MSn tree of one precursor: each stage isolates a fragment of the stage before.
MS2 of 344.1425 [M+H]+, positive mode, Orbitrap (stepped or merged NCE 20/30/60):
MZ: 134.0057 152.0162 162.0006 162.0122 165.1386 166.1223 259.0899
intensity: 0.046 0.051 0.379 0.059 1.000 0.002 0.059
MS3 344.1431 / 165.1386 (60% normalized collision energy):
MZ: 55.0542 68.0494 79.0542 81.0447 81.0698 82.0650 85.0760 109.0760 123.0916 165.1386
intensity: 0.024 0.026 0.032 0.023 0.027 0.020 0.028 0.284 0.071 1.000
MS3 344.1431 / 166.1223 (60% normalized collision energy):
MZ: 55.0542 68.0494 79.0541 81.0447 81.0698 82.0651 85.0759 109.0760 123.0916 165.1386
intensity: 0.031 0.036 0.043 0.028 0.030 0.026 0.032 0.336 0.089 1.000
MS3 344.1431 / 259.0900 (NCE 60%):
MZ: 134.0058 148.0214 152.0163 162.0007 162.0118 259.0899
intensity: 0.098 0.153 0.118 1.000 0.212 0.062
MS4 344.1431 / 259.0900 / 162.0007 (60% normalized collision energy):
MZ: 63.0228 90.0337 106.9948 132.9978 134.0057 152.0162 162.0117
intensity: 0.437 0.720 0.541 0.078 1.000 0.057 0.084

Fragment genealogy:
C18H22N3O2S+, minus C8H5NO2S gives C10H17N2+
C18H22N3O2S+, minus C8H6N2OS gives C10H16NO+
C18H22N3O2S+, minus C4H7NO gives C14H15N2OS+, minus C6H11N gives C8H4NOS+
Which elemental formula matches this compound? C18H21N3O2S. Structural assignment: O=C1CCCN1CC1CCCCN1C(=O)c1ccc2scnc2c1.
